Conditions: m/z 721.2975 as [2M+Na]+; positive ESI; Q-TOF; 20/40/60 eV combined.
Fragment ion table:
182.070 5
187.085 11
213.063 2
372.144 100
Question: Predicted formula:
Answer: C19H19N5O2
Question: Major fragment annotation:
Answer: 372.144 C19H19N5NaO2+; 187.085 C9H12N2NaO+; 182.070 C9H9N3Na+
Question: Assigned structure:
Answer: c1ccccc1NC(=O)CCNC(=O)Nc1ccn(-c2ccccc2)n1
Question: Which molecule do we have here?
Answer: N-phenyl-3-{[(1-phenyl-1H-pyrazol-3-yl)carbamoyl]amino}propanamide
